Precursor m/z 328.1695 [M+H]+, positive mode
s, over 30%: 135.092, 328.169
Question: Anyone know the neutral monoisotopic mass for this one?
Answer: 327.1617
Question: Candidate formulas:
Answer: C15H25N3O3S (+1.7 ppm), C10H20F3N7O2 (-2.5 ppm), C13H30NO4PS (-3.3 ppm), C20H22FNO2 (-3.8 ppm); 35 CHNOPSFCl formulas within 10 ppm
Question: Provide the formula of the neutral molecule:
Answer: C15H25N3O3S
Question: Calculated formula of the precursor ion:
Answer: C15H26N3O3S+
Question: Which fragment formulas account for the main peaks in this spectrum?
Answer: 135.092 C8H11N2+
Question: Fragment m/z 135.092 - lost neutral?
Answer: C7H15NO3S
Question: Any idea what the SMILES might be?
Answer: CN(Cc1cn2c(n1)CCCC2)S(=O)(=O)CCC1CCCO1
Question: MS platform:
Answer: Bruker timsTOF Pro 2
Question: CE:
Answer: 20 eV
Question: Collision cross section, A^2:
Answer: 180.2
